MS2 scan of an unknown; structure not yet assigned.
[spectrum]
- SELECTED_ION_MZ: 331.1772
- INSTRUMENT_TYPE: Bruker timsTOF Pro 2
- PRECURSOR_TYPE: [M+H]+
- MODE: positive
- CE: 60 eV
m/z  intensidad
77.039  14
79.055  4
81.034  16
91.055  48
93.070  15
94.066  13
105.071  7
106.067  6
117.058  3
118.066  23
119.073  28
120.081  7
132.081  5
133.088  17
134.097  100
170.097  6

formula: C17H22N4O3
smiles: CN(C)c1cccc(CNC(=O)CNC(=O)NCc2ccco2)c1
